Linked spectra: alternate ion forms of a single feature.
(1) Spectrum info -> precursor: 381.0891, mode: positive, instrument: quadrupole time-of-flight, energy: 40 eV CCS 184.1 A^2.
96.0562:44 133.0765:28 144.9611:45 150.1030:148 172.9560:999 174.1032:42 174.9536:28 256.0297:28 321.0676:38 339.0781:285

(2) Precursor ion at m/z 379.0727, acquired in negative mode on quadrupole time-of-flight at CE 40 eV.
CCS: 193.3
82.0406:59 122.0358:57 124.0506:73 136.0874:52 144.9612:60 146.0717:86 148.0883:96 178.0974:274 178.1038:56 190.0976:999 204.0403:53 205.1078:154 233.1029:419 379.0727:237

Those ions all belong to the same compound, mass 380.0818 from 381.0891 as [M+H]+; 380.0800 from 379.0727 as [M-H]-.
1. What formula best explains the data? C17H18Cl2N4O2
2. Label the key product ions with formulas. from the [M-H]- precursor, 233.1029 C11H13N4O2-; 205.1078 C10H13N4O-; 190.0976 C10H12N3O-; 178.0974 C9H12N3O-; 148.0883 C8H10N3-
3. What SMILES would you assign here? CC(=O)Nc1c[nH]nc1C1CCCN(C(=O)c2cc(Cl)ccc2Cl)C1
